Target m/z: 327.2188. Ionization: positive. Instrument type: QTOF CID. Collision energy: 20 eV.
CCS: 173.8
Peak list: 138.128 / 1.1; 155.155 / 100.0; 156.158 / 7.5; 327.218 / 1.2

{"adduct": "[M+H]+", "candidate_formulas": "C16H27FN4O2 (-0.9 ppm), C19H26N4O (+2.6 ppm), C11H30N6O3S (+4.6 ppm), C13H31ClN4O3 (+9.4 ppm), C12H31N4O4P (+9.9 ppm); 20 CHNOPSFCl formulas within 10 ppm", "formula": "C19H26N4O", "fragments": "155.155 C9H19N2+", "rdbe": "9", "smiles": "CCC1CN2CCCC2CN1C(=O)NCCc1cccc(C#N)c1", "name": "N-[2-(3-cyanophenyl)ethyl]-3-ethyl-octahydropyrrolo[1,2-a]pyrazine-2-carboxamide"}
